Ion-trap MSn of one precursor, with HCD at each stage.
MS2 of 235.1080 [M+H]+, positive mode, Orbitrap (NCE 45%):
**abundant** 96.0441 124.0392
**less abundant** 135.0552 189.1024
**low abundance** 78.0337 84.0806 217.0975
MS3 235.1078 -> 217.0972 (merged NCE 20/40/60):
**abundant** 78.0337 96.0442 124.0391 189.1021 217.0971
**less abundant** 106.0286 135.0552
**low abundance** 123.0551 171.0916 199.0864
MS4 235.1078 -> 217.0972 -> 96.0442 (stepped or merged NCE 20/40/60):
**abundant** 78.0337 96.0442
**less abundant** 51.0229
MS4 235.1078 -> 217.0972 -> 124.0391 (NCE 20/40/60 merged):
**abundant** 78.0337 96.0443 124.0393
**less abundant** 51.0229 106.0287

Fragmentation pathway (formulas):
C12H15N2O3+ -(H2O)-> C12H13N2O2+ -(C7H7NO)-> C5H6NO+
C12H15N2O3+ -(H2O)-> C12H13N2O2+ -(C6H7N)-> C6H6NO2+
What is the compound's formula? C12H14N2O3
Structure, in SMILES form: O=C(O)C1CCN(C(=O)c2ccccn2)CC1
